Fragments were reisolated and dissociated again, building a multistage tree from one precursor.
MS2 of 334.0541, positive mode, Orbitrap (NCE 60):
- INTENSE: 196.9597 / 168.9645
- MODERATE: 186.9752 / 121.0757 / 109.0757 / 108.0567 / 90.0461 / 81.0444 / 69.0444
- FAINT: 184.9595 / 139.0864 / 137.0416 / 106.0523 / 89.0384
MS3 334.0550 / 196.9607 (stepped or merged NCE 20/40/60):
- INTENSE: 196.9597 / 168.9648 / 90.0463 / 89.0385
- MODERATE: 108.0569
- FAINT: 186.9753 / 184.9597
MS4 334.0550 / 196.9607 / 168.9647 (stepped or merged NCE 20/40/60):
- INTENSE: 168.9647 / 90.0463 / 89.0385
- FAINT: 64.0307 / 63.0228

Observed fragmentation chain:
C15H17BrN3O+, minus C7H11N3 gives C8H6BrO+, minus CO gives C7H6Br+
Which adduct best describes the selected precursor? [M+H]+. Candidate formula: C15H16BrN3O. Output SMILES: Cc1c(Br)cccc1C(=O)N1CC(Cn2ccnc2)C1.
